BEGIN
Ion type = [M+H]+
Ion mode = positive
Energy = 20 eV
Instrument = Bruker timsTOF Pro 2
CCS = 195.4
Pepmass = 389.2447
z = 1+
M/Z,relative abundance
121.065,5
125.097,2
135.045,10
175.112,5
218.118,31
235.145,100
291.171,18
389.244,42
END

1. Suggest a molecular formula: C22H32N2O4
2. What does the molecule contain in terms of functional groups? methoxy; urea; benzene ring; pyrrolidine
3. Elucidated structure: C12(CCOCC1)CC(NC(=O)N1CC(C)CC1c1cccc(OC)c1)CCO2
